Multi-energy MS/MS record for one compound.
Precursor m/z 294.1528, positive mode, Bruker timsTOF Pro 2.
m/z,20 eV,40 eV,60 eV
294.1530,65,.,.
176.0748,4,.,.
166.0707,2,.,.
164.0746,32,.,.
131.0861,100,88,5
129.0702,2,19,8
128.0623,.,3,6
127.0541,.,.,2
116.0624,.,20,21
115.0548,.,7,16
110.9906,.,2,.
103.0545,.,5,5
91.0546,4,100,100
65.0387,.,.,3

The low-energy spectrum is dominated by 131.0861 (C10H11+), the high-energy spectrum by 91.0546 (C7H7+).
Q: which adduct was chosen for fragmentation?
[M+H]+
Molecular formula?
C16H23NO2S
Deduced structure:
CC1(CS(C)(=O)=O)CN(CC2CC2c2ccccc2)C1
